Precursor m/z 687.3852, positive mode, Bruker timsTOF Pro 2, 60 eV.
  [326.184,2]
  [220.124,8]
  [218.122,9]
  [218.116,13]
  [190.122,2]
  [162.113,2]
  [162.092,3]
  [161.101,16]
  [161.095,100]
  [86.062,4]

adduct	[2M+H]+
neutral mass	343.1896
formula	C19H25N3O3
fragments	218.116 C13H16NO2+; 162.092 C10H12NO+; 161.095 C11H13O+
smiles	Cc1noc(C)c1N(C)C(=O)CNC(=O)c1ccc(C(C)(C)C)cc1
